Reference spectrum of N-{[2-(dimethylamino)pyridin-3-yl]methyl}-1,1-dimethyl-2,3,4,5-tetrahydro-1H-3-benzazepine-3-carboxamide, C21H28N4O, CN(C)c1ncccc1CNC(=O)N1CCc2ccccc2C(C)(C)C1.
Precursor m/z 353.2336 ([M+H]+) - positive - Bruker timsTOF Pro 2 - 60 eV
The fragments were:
135.0921: 64 C8H11N2+, 123.0920: 27 C7H11N2+, 117.0703: 28 C9H9+, 115.0547: 9 C9H7+, 108.0686: 9 C6H8N2+, 92.0499: 100 C6H6N+, 91.0548: 8 C7H7+
Collision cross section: 186.7
